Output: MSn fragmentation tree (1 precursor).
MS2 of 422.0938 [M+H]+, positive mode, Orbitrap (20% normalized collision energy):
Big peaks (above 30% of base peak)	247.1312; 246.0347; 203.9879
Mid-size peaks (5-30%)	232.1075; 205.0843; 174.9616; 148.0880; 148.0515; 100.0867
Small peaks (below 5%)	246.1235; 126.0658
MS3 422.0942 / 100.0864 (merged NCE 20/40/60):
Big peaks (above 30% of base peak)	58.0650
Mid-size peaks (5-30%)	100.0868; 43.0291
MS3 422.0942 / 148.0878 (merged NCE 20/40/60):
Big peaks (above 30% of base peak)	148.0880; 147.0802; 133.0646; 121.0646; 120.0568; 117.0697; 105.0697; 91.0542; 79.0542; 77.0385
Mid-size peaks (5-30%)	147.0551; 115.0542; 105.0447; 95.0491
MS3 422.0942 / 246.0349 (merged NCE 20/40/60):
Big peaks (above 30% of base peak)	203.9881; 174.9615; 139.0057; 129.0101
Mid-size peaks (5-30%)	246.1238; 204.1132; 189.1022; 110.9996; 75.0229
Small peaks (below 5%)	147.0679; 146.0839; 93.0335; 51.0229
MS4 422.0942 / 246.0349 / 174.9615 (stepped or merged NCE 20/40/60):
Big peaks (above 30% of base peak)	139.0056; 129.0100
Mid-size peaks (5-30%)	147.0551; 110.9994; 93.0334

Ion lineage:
C19H21ClN3O4S+, minus C9H8N2O2 gives C10H13ClNO2S+, minus C4H9N gives C6H4ClO2S+
Question: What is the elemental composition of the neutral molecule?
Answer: C19H20ClN3O4S
Question: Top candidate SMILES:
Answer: COc1ccc(-c2noc(CN(C(C)C)S(=O)(=O)c3ccc(Cl)cc3)n2)cc1
